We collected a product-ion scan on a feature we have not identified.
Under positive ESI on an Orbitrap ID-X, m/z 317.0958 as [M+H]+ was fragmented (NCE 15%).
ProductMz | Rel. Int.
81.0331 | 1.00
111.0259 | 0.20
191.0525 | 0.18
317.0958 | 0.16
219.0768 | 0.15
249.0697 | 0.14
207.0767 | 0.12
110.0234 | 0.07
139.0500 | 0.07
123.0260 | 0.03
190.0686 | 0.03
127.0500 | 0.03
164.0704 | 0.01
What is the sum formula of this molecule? C16H16N2O3S. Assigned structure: s1cccc1CCN(Cc1ccoc1)C(=O)c1cnoc1C.
